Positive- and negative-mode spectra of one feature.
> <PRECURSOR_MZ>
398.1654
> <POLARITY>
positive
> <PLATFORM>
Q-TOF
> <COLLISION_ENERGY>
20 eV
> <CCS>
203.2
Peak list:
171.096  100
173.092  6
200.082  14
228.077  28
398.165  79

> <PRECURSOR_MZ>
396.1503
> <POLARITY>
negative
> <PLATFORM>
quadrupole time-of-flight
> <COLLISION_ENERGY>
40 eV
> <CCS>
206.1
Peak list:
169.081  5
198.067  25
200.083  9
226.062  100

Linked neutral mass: 397.1581 from 398.1654 as [M+H]+, 397.1576 from 396.1503 as [M-H]-
Chemical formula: C20H23N5O2S
Q: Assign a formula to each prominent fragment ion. from the [M-H]- precursor, 226.062 C12H8N3O2-, 200.083 C11H10N3O-, 198.067 C11H8N3O-, 169.081 C8H13N2S-
In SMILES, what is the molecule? CCCc1nc(NC(=O)Cc2c(C)nc(-c3cccnc3)[nH]c2=O)sc1CC
